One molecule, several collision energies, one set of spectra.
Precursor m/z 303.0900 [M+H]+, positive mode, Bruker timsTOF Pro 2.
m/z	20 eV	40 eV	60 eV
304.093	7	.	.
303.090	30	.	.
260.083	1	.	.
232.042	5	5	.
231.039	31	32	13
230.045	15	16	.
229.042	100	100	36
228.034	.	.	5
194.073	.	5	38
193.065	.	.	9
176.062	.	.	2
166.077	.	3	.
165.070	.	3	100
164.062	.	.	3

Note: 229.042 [C14H10ClO+] is the top peak at low CE, replaced by 165.070 [C13H9+] once the energy is high.
- Top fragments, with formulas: 229.042 C14H10ClO+; 165.070 C13H9+
- Formula: C16H15ClN2O2
- Identify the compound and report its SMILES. CN1C(=O)NC2CC1(C)Oc1c2cc(Cl)c2ccccc12
